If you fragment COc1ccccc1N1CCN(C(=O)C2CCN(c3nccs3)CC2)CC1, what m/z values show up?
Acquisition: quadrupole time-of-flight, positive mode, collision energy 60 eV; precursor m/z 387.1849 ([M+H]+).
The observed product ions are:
strong (>30%): 94.0661 102.0017 113.0178 139.0334 167.0647 177.0489 195.0595
medium (5-30%): 67.0548 92.0503 99.0145 101.0175 120.0453 125.0183 127.0332 150.0379 150.0922
CCS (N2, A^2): 195.3
